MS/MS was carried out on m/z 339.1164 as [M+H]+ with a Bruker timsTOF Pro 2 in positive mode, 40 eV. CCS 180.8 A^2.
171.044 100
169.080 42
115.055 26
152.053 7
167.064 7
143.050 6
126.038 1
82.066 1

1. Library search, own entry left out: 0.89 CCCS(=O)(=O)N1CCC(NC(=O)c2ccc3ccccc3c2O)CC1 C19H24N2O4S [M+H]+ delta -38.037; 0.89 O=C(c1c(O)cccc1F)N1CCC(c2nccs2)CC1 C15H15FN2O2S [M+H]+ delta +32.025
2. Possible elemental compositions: C19H18N2O2S (+0.7 ppm), C12H21ClFN4O2P (+4.9 ppm), C12H15FN8OS (+5.2 ppm), C11H17ClF2N6O2 (+6.4 ppm); 79 CHNOPSFCl formulas within 10 ppm
3. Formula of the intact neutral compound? C19H18N2O2S
4. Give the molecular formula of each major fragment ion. 171.044 C11H7O2+; 169.080 C8H13N2S+; 167.064 C8H11N2S+; 152.053 C8H10NS+; 115.055 C9H7+
5. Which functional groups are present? amide, phenol, benzene ring, piperidine, thiazole
6. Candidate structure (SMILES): O=C(c1cc2ccccc2cc1O)N1CCC(c2nccs2)CC1
